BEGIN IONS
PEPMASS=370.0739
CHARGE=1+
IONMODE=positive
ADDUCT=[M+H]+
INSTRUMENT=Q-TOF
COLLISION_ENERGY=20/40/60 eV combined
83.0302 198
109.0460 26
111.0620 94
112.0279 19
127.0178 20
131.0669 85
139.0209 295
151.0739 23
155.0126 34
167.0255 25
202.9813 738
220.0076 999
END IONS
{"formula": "C14H15F4NO4S", "smiles": "O=C(O)c1ccc(S(=O)(=O)NC2CCCCC2C(F)(F)F)c(F)c1"}
